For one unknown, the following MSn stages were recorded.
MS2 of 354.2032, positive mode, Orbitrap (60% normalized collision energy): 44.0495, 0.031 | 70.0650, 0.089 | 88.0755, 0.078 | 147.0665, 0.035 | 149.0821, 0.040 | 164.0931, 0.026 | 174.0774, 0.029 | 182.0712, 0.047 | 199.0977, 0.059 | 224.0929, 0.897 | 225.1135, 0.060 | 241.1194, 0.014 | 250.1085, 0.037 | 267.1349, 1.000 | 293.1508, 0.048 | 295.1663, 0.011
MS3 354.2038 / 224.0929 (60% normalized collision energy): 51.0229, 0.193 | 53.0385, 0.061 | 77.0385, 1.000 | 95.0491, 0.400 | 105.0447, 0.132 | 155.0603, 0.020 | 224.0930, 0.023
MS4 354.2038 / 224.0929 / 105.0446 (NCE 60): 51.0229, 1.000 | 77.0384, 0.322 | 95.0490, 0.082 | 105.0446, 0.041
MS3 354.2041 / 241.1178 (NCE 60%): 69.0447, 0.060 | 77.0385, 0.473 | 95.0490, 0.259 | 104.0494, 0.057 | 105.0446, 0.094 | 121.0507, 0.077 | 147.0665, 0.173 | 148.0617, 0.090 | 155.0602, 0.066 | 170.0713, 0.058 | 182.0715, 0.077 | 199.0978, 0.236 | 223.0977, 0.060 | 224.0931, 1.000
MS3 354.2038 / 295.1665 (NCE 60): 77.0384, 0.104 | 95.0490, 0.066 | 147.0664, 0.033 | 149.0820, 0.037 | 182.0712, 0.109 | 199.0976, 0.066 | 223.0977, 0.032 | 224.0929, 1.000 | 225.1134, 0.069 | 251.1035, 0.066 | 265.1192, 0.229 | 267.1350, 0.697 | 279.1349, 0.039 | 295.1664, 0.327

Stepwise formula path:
C18H24N7O+, minus C6H14N2O gives C12H10N5+
C18H24N7O+, minus C6H11NO gives C12H13N6+
C18H24N7O+, minus C2H5NO gives C16H19N6+
- Which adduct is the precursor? [M+H]+
- What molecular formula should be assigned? C18H23N7O
- In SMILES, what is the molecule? Cn1ncc2c(Nc3ccccc3)nc(N3CCN(CCO)CC3)nc21
